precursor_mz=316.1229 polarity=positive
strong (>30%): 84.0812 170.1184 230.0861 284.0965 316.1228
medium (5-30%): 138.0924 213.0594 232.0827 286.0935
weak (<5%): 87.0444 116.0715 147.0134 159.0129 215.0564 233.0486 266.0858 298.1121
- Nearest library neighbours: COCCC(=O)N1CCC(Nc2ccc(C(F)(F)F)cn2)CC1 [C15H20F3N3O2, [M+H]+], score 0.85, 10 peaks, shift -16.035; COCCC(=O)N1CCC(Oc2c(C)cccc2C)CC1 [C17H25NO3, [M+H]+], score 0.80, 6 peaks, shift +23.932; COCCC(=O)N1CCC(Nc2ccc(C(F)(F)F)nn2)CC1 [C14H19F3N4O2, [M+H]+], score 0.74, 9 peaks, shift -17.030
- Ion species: [M+H]+
- Possible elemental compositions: C11H22FNO6S (+1.4 ppm), C14H19ClFN3O2 (+2.0 ppm), C12H23F2NO2S2 (+5.7 ppm), C16H18N3O2P (+6.2 ppm), C11H17N5O6 (-7.2 ppm); 42 CHNOPSFCl formulas within 10 ppm
- Molecular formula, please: C14H19ClFN3O2
- Ion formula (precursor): C14H20ClFN3O2+
- Do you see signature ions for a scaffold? 84.0812 = tetrahydropyridinium (piperidine type)
- Give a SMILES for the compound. COCCC(=O)N1CCC(Nc2ncc(Cl)cc2F)CC1
- Which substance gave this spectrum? 1-{4-[(5-chloro-3-fluoropyridin-2-yl)amino]piperidin-1-yl}-3-methoxypropan-1-one
- Which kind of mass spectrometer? Bruker timsTOF Pro 2
- CE: 20 eV
- Collision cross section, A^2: 175.3
